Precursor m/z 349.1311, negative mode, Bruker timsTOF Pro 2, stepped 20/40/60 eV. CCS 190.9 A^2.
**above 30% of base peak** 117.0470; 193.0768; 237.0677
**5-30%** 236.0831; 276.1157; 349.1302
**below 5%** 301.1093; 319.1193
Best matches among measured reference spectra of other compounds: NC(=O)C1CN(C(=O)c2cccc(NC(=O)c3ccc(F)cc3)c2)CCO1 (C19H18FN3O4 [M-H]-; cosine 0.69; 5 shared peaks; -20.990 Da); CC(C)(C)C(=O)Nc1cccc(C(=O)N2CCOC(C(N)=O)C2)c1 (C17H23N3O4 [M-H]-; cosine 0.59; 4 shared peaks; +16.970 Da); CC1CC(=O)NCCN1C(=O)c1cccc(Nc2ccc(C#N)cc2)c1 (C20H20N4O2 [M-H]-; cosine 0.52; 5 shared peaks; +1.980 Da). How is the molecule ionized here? [M-H]-. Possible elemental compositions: C12H18N10OS (-0.6 ppm), C19H18N4O3 (+1.4 ppm), C15H26O7S (-4.4 ppm), C13H23ClN4O5 (+7.7 ppm); 75 CHNOPSFCl formulas within 10 ppm. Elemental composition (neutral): C19H18N4O3. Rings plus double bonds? 13. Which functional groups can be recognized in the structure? amide, benzene ring, morpholine, imidazole. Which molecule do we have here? 4-[4-(1H-1,3-benzodiazol-1-yl)benzoyl]morpholine-3-carboxamide. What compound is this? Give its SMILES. O1CCN(C(=O)c2ccc(-n3cnc4ccccc43)cc2)C(C(N)=O)C1.
